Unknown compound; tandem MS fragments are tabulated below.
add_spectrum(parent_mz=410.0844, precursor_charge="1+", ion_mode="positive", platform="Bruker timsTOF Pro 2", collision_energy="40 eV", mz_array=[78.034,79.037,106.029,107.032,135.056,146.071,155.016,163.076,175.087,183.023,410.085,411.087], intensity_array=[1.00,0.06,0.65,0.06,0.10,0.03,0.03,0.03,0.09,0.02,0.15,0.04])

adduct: [M+H]+
formula: C17H19N3O5S2
smiles: CS(=O)(=O)c1ccc(S(=O)(=O)NC2CCN(C(=O)c3ccccn3)C2)cc1
name: 4-methanesulfonyl-N-[1-(pyridine-2-carbonyl)pyrrolidin-3-yl]benzene-1-sulfonamide
